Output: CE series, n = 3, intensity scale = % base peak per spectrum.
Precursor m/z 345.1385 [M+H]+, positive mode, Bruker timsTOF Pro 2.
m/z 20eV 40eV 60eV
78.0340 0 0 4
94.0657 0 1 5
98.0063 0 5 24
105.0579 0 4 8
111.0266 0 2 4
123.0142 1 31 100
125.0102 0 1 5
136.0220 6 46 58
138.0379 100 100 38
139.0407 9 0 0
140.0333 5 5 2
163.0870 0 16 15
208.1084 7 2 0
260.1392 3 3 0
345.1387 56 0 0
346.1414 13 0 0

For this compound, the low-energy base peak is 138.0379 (C7H8NS+) and the high-energy base peak is 123.0142 (C6H5NS+).
- Annotate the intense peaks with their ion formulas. 163.0870 C9H11N2O+, 138.0379 C7H8NS+, 136.0220 C7H6NS+, 123.0142 C6H5NS+, 98.0063 C4H4NS+
- Molecular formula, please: C17H20N4O2S
- Please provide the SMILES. O=C(NC(c1nccs1)C1CC1)c1cc(N2CCOCC2)ccn1
- Which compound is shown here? N-[cyclopropyl(1,3-thiazol-2-yl)methyl]-4-(morpholin-4-yl)pyridine-2-carboxamide
